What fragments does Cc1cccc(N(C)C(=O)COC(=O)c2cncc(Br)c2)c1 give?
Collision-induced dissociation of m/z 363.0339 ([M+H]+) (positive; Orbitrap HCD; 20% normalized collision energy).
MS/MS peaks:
122.0963	291	C8H12N+
134.0962	26	C9H12N+
162.0912	220	C10H12NO+
183.9391	999	C6H3BrNO+
201.9496	296	C6H5BrNO2+
241.9444	470	C8H5BrNO3+
363.0331	819	C16H16BrN2O3+
